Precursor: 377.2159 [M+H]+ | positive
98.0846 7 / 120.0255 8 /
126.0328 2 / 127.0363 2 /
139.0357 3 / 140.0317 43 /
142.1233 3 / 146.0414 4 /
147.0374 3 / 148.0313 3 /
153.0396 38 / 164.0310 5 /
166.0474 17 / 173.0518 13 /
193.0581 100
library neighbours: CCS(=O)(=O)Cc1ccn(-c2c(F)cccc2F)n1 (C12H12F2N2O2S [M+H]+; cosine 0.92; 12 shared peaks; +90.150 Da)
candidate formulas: C20H29FN4S (-2.9 ppm), C20H26F2N4O (+3.1 ppm), C15H32F3N2O3P (-4.4 ppm), C12H28N10O2S (-8.3 ppm); 47 CHNOPSFCl formulas within 10 ppm
formula: C20H26F2N4O
fragments: 193.0581 C10H7F2N2+; 164.0310 C9H4F2N+; 98.0846 C5H10N2+
smiles: CC(C)(C)C(=O)N1CCCN(Cc2ccn(-c3c(F)cccc3F)n2)CC1
instrument: Bruker timsTOF Pro 2
collision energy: 60 eV
ccs: 184.4
